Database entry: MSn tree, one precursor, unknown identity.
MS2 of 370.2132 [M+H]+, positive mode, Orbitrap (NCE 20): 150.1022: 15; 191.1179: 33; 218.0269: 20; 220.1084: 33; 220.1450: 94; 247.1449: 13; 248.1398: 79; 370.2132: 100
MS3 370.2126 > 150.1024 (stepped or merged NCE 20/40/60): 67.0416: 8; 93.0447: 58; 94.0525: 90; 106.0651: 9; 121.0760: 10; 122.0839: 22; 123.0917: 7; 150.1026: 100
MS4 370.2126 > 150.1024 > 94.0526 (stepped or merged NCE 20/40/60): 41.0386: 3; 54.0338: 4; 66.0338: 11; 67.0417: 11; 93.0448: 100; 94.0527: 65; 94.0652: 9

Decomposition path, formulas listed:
C21H28N3O3+ -(C13H16O3)-> C8H12N3+ -(C3H6N)-> C5H6N2+
Proposed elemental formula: C21H27N3O3. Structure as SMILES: Cc1ccc(C)c(OCC(=O)N2CCC3CCC32c2nnc(C(C)C)o2)c1.
